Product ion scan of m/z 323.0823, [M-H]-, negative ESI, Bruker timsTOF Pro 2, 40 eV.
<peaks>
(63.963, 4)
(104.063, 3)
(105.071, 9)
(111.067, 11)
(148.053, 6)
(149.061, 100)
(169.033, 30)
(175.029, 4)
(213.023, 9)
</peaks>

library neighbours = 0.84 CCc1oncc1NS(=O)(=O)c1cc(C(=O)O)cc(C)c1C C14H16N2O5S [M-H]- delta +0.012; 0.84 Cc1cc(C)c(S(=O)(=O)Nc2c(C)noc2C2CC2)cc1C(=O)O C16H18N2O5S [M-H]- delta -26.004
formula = C13H16N4O4S
fragments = 169.033 C8H9O2S-, 149.061 C9H9O2-, 111.067 C4H7N4-
groups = carboxylic acid, sulfonamide, benzene ring
smiles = Cc1cc(C)c(S(=O)(=O)Nc2nnn(C)c2C)cc1C(=O)O
